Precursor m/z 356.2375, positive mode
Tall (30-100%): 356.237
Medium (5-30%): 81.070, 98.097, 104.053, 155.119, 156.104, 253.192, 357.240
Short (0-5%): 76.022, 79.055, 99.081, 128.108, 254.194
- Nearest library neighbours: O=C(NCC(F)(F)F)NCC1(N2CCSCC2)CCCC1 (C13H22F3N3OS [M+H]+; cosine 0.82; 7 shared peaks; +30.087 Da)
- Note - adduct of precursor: [M+H]+
- What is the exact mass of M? 355.2293
- Formula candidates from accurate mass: C13H28F3N7O (-1.5 ppm), C18H33N3O2S (+2.5 ppm), C14H33N3O7 (-4.6 ppm), C15H29N7O3 (-8.3 ppm); 26 CHNOPSFCl formulas within 10 ppm
- What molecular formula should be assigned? C18H33N3O2S
- Identify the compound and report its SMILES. CC(C)CCC(=O)NCC(=O)NCC1(N2CCSCC2)CCCC1
- Which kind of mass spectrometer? Bruker timsTOF Pro 2
- Which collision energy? stepped 20/40/60 eV
- CCS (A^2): 184.1
